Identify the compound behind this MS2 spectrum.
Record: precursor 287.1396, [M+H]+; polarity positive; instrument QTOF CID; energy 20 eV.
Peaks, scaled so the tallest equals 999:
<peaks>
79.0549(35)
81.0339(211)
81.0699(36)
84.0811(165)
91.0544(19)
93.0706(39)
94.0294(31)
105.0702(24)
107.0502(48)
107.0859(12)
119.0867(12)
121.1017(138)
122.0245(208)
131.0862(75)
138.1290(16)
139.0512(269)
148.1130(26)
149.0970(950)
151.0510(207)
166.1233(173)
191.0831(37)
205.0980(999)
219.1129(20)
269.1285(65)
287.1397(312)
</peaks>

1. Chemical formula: C16H18N2O3
2. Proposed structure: O=C(c1ncccc1O)N1CCCCCC1c1ccco1
